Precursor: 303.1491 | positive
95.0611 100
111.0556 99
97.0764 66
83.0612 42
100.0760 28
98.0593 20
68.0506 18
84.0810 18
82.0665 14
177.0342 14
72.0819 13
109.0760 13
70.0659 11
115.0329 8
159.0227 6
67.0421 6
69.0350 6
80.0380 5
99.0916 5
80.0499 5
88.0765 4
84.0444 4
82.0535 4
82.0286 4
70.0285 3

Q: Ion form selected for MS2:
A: [M+H]+
Q: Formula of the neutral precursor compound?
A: C12H22N4O3S
Q: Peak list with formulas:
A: 100.0760 C5H10NO+; 98.0593 C5H8NO+; 97.0764 C5H9N2+; 95.0611 C5H7N2+; 84.0810 C5H10N+; 83.0612 C4H7N2+; 82.0665 C5H8N+; 68.0506 C4H6N+
Q: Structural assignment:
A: Cc1cnn(C)c1S(=O)(=O)N1CCOC(CN(C)C)C1
Q: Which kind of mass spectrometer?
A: Bruker timsTOF Pro 2
Q: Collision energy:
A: 60 eV
Q: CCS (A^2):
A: 163.4
